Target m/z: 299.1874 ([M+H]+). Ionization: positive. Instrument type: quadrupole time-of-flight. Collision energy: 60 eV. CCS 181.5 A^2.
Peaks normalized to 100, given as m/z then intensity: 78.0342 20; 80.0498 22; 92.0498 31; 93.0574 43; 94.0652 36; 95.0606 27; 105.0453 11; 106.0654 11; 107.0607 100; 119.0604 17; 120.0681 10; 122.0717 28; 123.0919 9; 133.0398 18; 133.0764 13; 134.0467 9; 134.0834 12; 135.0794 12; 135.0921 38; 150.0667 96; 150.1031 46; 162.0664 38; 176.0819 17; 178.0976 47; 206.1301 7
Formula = C17H22N4O
Smiles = c1cc(C)nc(C(=O)NCc2ccc(N(CC)CC)nc2)c1
